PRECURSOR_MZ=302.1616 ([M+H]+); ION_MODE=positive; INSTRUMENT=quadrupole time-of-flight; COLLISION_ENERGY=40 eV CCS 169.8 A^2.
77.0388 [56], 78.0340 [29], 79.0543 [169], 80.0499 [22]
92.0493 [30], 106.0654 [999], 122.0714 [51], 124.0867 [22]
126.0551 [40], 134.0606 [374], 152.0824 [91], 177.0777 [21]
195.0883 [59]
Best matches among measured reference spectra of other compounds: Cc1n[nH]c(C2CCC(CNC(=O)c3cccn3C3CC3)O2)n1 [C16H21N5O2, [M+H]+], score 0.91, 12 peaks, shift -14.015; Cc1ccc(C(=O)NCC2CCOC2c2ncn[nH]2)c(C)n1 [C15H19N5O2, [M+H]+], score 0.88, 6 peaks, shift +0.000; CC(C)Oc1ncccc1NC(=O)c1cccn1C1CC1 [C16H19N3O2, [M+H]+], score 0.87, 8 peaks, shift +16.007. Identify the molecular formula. C15H19N5O2. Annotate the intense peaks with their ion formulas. 152.0824 C7H10N3O+; 134.0606 C8H8NO+; 106.0654 C7H8N+. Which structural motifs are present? amide. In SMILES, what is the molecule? O=C(NCC1CCOC1c1ncn[nH]1)c1cccn1C1CC1.
